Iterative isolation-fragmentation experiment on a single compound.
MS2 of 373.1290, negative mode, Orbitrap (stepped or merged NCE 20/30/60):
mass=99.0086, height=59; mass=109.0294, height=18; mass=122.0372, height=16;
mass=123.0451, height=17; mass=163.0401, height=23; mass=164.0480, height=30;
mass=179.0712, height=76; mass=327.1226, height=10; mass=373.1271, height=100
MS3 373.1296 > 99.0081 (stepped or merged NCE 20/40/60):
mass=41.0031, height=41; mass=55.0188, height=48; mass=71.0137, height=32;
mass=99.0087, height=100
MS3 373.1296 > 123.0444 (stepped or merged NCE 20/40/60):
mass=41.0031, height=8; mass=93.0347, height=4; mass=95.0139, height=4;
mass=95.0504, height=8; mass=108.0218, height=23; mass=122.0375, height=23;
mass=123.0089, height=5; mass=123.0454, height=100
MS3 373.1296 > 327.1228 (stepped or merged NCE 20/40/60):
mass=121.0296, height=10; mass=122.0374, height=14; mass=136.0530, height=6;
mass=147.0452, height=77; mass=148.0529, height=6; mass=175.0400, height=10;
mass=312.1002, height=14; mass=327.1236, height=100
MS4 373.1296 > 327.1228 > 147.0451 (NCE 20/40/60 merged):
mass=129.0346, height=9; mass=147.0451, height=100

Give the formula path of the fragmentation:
C20H21O7- -(C16H18O4)-> C4H3O3-
C20H21O7- -(C13H14O5)-> C7H7O2-
C20H21O7- -(CH2O2)-> C19H19O5- -(C10H12O3)-> C9H7O2-
In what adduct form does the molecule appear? [M-H]-
Which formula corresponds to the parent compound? C20H22O7
What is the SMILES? c1c(CC2(O)C(=O)OCC2Cc2ccc(O)c(OC)c2)ccc(O)c1OC
